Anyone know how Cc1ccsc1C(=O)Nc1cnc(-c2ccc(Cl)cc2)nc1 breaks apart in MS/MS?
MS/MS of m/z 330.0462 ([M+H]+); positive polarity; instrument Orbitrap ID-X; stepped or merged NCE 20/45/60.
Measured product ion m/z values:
330.046=100,
125.005=80,
232.027=28,
206.048=8,
207.032=8,
97.010=4,
179.037=2,
186.066=2
